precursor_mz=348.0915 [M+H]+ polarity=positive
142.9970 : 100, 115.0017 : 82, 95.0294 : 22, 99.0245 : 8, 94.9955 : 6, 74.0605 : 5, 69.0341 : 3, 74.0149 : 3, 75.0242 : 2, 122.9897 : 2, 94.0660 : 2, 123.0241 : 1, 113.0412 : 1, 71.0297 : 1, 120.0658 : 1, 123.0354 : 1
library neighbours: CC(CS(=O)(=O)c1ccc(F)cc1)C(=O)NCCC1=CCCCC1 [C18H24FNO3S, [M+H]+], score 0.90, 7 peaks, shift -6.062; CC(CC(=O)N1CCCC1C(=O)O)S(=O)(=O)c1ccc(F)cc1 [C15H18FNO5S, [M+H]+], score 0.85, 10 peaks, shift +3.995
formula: C14H18FNO6S
fragments: 115.0017 C5H4FS+; 95.0294 C6H4F+; 94.9955 C5H3S+; 74.0605 C3H8NO+
rdbe: 6
groups: carboxylic acid; amide; sulfone; alcohol; benzene ring; aryl fluoride
smiles: O=C(O)C(C)(O)CNC(=O)CC(C)S(=O)(=O)c1ccc(F)cc1
name: 3-[3-(4-fluorobenzenesulfonyl)butanamido]-2-hydroxy-2-methylpropanoic acid
instrument: Bruker timsTOF Pro 2
collision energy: 60 eV
ccs: 175.1
